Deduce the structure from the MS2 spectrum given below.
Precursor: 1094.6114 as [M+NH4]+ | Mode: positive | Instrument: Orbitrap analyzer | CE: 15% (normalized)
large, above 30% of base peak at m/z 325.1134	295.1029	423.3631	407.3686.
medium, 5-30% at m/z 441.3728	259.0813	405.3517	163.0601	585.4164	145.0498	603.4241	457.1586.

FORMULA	C53H88O22
SMILES	CC1(C)CCC2(COC3OC(CO)C(O)C(O)C3O)C(O)CC3(C)C(=CCC4C5(C)CCC(OC6OC(COC7OC(COC8OCC(O)C(O)C8O)C(O)C(O)C7O)C(O)C(O)C6O)C(C)(C)C5CCC43C)C2C1
REPORTED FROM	Gymnema sylvestre
